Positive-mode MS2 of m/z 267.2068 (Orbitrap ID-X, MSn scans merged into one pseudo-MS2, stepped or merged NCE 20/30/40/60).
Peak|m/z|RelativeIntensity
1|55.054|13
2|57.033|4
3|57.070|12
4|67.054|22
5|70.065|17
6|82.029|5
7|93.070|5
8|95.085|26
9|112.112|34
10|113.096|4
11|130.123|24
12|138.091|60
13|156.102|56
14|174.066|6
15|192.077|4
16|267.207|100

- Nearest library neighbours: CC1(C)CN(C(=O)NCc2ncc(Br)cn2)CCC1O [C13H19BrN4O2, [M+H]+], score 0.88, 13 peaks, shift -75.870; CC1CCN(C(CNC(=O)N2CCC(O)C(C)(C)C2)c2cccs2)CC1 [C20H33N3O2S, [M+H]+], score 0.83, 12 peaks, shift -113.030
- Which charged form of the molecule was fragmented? [M+H]+
- Formula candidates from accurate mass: C15H26N2O2 (+0.4 ppm), C8H26N8S (-2.2 ppm), C10H27ClN6 (+3.6 ppm), C12H27FN2O3 (-3.9 ppm)
- Which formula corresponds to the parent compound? C15H26N2O2
- Identify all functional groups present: alcohol; urea; piperidine
- Give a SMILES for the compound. CC1(C)CN(C(=O)NCC2=CCCCC2)CCC1O
- Name: N-[(cyclohex-1-en-1-yl)methyl]-4-hydroxy-3,3-dimethylpiperidine-1-carboxamide
